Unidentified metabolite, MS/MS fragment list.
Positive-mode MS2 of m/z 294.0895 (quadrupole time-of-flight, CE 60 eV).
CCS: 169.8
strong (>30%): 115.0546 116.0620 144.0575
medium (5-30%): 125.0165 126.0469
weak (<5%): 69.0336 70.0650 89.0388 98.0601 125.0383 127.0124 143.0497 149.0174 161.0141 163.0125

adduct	[M+H]+
neutral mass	293.0819
precursor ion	C15H17ClNO3+
fragments	126.0469 C10H6+, 125.0165 C7H6Cl+, 116.0620 C9H8+, 115.0546 C9H7+, 89.0388 C7H5+
diagnostic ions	125.0165 = chlorobenzyl, 70.0650 = pyrrolinium (proline/pyrrolidine immonium)
formula	C15H16ClNO3
smiles	O=C(O)C1CCN(C(=O)C2CC2c2cccc(Cl)c2)C1
